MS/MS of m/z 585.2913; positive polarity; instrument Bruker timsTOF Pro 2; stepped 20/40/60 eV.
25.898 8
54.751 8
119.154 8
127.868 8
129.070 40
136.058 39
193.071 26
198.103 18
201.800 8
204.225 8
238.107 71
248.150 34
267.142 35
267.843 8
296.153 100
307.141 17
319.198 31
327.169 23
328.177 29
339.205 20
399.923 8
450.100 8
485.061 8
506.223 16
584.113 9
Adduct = [2M+H]+
Formula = C15H20N2O4
Rdbe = 7
Smiles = O1CCC(N(C)C(=O)NCc2ccc(C(=O)O)cc2)CC1
